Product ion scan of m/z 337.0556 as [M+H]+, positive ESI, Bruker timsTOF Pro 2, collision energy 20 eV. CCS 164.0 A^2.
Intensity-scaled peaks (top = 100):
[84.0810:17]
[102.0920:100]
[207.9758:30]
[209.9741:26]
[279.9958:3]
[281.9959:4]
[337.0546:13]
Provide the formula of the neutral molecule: C15H17BrN2O2. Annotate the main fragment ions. 207.9758 C9H7BrN+; 102.0920 C5H12NO+; 84.0810 C5H10N+. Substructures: amide, alcohol, benzene ring, indole, aryl bromide. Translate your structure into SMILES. O=C(Cc1c[nH]c2cccc(Br)c12)N(CCO)C1CC1.
